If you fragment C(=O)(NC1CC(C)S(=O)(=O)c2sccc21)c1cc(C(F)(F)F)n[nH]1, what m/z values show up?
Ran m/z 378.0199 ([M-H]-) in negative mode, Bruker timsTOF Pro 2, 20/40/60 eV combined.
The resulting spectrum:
378.020 100
135.018 39
314.059 30
65.016 13
272.012 10
82.997 9
146.958 7
245.000 7
178.028 2
CCS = 182.8
